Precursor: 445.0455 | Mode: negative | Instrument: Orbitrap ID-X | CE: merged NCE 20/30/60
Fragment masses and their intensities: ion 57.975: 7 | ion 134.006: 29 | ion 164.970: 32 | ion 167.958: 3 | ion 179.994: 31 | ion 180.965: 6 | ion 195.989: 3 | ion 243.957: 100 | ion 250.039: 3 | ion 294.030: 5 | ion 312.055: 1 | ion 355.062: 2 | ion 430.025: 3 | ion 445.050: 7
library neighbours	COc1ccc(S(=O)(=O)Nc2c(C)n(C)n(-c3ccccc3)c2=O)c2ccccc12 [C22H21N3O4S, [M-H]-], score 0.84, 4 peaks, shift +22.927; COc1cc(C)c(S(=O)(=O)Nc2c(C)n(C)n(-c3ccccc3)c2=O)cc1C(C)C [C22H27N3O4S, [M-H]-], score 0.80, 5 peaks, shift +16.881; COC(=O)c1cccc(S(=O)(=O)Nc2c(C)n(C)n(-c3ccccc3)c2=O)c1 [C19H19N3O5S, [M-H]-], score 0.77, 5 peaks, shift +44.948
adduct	[M-H]-
formula	C19H18N4O3S3
fragments	243.957 C8H6NO2S3-, 179.994 C8H6NS2-, 164.970 C7H3NS2-, 134.006 C7H4NS-
name	N-(1,5-dimethyl-3-oxo-2-phenyl-2,3-dihydro-1H-pyrazol-4-yl)-2-(methylthio)-1,3-benzothiazole-6-sulfonamide
smiles	CSc1nc2ccc(S(=O)(=O)Nc3c(C)n(C)n(-c4ccccc4)c3=O)cc2s1
